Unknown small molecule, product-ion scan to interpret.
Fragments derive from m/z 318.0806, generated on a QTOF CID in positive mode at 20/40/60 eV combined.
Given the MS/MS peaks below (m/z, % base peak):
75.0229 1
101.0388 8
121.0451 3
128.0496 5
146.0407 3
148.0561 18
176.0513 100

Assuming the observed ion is [M+H]+, M is 318.0806 - 1.0073 = 317.0733 Da.
formula_candidates=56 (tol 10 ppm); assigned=C16H13ClFN3O; error=+0.6 ppm; rdbe=11
Assigned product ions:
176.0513 C10H7FNO+, loss of C6H7ClN2
148.0561 C9H7FN+, loss of C7H7ClN2O
128.0496 C9H6N+, loss of C7H8ClFN2O
Substructure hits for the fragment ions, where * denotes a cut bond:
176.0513 *C(=O)c1cn(C)c2ccc(F)cc12
148.0561 *c1cn(C)c2ccc(F)cc12
128.0496 *c1ccc2c(c1)c(*)cn2C
Note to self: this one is Cn1cc(C(=O)NCc2ccc(Cl)cn2)c2cc(F)ccc21, C16H13ClFN3O.
